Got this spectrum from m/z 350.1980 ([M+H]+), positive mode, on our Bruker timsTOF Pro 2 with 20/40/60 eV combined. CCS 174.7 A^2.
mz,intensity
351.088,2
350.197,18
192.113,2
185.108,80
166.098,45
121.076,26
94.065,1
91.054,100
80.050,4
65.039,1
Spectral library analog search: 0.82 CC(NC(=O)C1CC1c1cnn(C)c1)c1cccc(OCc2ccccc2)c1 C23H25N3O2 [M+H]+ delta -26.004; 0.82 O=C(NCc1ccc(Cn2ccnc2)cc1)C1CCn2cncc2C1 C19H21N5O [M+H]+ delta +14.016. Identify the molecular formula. C20H23N5O. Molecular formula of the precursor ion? C20H24N5O+. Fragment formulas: 185.108 C12H13N2+, 166.098 C8H12N3O+, 121.076 C7H9N2+, 91.054 C7H7+, 80.050 C5H6N+. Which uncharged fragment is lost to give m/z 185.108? C8H11N3O. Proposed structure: CC(NC(=O)N(C)Cc1ccncc1)c1cnn(Cc2ccccc2)c1. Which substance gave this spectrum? 3-[1-(1-benzyl-1H-pyrazol-4-yl)ethyl]-1-methyl-1-[(pyridin-4-yl)methyl]urea.
